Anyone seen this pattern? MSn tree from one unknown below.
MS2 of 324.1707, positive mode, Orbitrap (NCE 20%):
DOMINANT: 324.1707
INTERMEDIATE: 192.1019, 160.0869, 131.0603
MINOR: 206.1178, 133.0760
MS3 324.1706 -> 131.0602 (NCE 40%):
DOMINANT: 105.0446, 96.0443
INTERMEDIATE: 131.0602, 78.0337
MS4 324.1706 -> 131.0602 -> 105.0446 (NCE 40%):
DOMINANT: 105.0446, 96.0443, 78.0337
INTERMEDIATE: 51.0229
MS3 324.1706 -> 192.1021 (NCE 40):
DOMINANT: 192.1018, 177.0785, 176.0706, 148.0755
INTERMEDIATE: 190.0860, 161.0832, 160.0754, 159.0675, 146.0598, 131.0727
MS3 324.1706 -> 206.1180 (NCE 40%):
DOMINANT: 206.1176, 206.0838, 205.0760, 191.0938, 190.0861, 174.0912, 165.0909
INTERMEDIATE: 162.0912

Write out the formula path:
C19H22N3O2+ -(C11H15NO2)-> C8H7N2+ -(C2H2)-> C6H5N2+
C19H22N3O2+ -(C8H8N2)-> C11H14NO2+
C19H22N3O2+ -(C7H6N2)-> C12H16NO2+
Precursor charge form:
[M+H]+
Elemental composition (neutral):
C19H21N3O2
Proposed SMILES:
COc1cc2c(cc1OC)CN(Cc1cn3ccccc3n1)CC2
